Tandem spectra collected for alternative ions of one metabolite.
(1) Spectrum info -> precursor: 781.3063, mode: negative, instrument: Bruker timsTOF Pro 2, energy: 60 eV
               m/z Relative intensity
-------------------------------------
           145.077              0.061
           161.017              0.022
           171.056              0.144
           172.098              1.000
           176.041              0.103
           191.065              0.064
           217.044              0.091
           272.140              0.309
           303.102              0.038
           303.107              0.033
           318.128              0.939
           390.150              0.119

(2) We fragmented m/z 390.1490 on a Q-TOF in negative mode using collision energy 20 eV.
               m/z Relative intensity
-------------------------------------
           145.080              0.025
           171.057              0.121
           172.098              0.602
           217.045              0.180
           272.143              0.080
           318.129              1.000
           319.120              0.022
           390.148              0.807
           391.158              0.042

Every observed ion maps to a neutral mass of 391.1568 from 781.3063 as [2M-H]-; 391.1563 from 390.1490 as [M-H]-.
1. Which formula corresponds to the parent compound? C19H25N3O4S
2. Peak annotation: from the [M-H]- precursor, 318.129 C16H20N3O2S-, 217.045 C11H9N2OS-, 172.098 C8H14NO3-, 171.057 C10H7N2O-
3. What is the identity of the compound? 3-(2-{2-[(methylsulfanyl)methyl]-1H-1,3-benzodiazol-1-yl}-N-(oxan-4-yl)acetamido)propanoic acid
4. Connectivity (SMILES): CSCc1nc2ccccc2n1CC(=O)N(CCC(=O)O)C1CCOCC1
